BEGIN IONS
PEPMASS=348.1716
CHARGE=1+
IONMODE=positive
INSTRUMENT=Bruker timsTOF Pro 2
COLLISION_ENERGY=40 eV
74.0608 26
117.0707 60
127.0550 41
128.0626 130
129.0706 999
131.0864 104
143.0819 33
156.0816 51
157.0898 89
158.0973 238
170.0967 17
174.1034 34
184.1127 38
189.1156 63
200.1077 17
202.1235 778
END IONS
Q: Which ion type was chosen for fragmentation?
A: [M+H]+
Q: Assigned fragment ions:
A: 202.1235 C13H16NO+, 189.1156 C12H15NO+, 158.0973 C11H12N+, 157.0898 C11H11N+, 131.0864 C10H11+, 129.0706 C10H9+, 128.0626 C10H8+, 117.0707 C9H9+
Q: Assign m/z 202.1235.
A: C13H16NO+
Q: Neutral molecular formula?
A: C21H21N3O2
Q: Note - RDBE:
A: 13
Q: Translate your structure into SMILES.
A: c1ccc(-c2noc(CN3CCOC4(CCc5ccccc54)C3)n2)cc1
